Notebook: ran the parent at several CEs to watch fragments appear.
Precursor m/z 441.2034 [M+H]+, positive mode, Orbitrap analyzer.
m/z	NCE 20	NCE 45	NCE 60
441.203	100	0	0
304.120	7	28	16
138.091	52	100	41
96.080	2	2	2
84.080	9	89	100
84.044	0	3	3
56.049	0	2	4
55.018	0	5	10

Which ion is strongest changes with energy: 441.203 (C25H25N6O2+) at the low end, 84.080 (C5H10N+) at the high end.
FRAGMENTS	304.120 C17H14N5O+, 138.091 C8H12NO+, 84.080 C5H10N+
FORMULA	C25H24N6O2
SMILES	C=CC(=O)N1CCCC(n2nc(-c3ccc(Oc4ccccc4)cc3)c3c(N)ncnc32)C1
NAME	Ibrutinib
